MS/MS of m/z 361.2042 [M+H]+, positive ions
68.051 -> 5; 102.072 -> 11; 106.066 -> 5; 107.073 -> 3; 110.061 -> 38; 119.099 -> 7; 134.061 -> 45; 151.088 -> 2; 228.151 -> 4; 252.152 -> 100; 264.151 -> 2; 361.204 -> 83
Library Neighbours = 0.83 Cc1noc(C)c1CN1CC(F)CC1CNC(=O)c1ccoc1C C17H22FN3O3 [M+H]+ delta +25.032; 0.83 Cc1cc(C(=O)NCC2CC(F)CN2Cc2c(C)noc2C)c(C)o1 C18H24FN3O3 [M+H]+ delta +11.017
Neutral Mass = 360.1962
Candidate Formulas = C19H25FN4O2 (+2.1 ppm), C17H33N2O2PS (-8.6 ppm), C9H29FN10S2 (-9.1 ppm), C19H30F2O2S (+9.6 ppm); 51 CHNOPSFCl formulas within 10 ppm
Formula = C19H25FN4O2
Rdbe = 9
Groups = amide, tertiary amine, pyridine, pyrrolidine
Smiles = Cc1ccc(CC(=O)NCC2CC(F)CN2Cc2c(C)noc2C)cn1
Instrument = Bruker timsTOF Pro 2
Collision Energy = stepped 20/40/60 eV
Ccs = 176.8
